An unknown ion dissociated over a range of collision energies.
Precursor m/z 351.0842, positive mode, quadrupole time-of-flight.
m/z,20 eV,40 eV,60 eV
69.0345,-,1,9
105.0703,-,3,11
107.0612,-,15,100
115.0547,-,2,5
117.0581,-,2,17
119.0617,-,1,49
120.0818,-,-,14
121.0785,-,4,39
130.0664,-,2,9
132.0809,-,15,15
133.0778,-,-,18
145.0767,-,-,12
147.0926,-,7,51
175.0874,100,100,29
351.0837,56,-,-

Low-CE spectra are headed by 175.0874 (C10H11N2O+); high-CE spectra are headed by 107.0612 (C6H7N2+).
- Anyone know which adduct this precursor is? [M+H]+
- Note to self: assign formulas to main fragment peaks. 175.0874 C10H11N2O+; 147.0926 C9H11N2+; 145.0767 C9H9N2+; 132.0809 C9H10N+; 120.0818 C8H10N+; 119.0617 C7H7N2+; 117.0581 C8H7N+; 107.0612 C6H7N2+
- Neutral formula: C16H18N2O3S2
- Candidate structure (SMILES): CCc1ccc(S(=O)(=O)Nc2ccc(N3CCCC3=O)cc2)s1
- Identify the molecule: 5-ethyl-N-[4-(2-oxopyrrolidin-1-yl)phenyl]thiophene-2-sulfonamide
